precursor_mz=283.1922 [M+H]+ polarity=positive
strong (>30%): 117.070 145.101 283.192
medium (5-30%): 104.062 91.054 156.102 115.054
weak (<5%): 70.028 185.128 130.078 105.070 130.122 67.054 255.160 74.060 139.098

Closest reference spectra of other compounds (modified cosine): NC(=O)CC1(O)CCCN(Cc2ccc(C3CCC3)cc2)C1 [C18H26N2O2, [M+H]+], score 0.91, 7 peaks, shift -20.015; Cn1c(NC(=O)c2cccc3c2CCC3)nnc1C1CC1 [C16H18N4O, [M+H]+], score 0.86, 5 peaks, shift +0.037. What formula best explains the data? C17H22N4. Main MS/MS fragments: 145.101 C11H13+; 117.070 C9H9+; 115.054 C9H7+; 104.062 C8H8+; 91.054 C7H7+. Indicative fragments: 91.054 = benzyl/tropylium. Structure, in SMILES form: c1nc2n(n1)CC(NCc1ccc(C3CCC3)cc1)CC2. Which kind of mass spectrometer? Orbitrap ID-X. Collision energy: NCE 20/30/60 merged.
